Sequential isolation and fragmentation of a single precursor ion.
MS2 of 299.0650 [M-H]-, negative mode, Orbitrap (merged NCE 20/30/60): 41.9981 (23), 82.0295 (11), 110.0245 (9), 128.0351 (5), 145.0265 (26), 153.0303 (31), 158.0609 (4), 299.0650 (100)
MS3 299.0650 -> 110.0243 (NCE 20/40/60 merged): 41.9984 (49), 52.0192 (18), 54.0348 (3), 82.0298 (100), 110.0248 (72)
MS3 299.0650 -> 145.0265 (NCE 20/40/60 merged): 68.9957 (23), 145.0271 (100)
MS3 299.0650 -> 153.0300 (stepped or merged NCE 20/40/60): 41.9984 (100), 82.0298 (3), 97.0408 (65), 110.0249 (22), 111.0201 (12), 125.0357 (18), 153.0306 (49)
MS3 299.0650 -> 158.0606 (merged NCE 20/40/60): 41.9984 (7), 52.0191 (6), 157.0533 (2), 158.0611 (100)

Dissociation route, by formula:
C13H10F3N2O3- -(C8H6F3NO)-> C5H4NO2-
C13H10F3N2O3- -(C6H6N2O3)-> C7H4F3-
C13H10F3N2O3- -(C7H5F3)-> C6H5N2O3-
C13H10F3N2O3- -(C3H2F3NO2)-> C10H8NO-
FORMULA: C13H11F3N2O3
SMILES: O=C1CCC(NC(=O)c2ccccc2C(F)(F)F)C(=O)N1
